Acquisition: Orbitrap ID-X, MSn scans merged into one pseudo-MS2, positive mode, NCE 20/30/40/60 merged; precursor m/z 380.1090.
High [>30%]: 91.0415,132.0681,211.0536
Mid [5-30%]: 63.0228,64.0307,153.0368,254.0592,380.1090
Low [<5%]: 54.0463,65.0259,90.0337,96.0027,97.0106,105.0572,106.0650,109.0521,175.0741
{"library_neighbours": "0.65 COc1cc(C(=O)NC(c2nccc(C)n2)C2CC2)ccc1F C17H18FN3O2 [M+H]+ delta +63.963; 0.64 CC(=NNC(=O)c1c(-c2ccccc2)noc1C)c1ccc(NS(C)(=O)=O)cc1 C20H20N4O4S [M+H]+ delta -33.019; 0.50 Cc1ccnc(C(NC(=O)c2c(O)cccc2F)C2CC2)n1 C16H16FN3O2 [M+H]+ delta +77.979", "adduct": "[M+H]+", "candidate_formulas": "C17H21N3O3S2 (-1.9 ppm), C10H24ClFN5O3PS (+1.9 ppm), C11H18ClF4N5O3 (-4.5 ppm); 66 CHNOPSFCl formulas within 5 ppm", "formula": "C17H21N3O3S2", "precursor_ion": "C17H22N3O3S2+", "smiles": "CCCc1cc(C(=O)NN=C(C)c2ccc(NS(C)(=O)=O)cc2)cs1"}
